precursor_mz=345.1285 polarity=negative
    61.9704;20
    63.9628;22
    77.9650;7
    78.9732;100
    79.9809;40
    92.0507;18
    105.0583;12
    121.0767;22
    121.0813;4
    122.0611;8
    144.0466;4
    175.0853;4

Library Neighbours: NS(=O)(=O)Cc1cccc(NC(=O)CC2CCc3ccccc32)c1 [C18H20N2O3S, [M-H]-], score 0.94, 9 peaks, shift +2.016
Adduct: [M-H]-
Neutral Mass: 346.1351
Candidate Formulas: C18H22N2O3S (+1.9 ppm), C16H27O4PS (-2.9 ppm), C9H27N6O2PS2 (-4.8 ppm); 78 CHNOPSFCl formulas within 10 ppm
Formula: C18H22N2O3S
Fragments: 122.0611 C7H8NO-; 105.0583 C7H7N-; 92.0507 C6H6N-; 79.9809 H2NO2S-; 78.9732 HNO2S-; 77.9650 NO2S-; 63.9628 O2S-; 61.9704 NOS-
Smiles: Cc1ccc(CC(C)C(=O)Nc2cccc(CS(N)(=O)=O)c2)cc1
Name: 2-methyl-3-(4-methylphenyl)-N-[3-(sulfamoylmethyl)phenyl]propanamide
Instrument: Bruker timsTOF Pro 2
Collision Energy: 60 eV
Ccs: 185.9
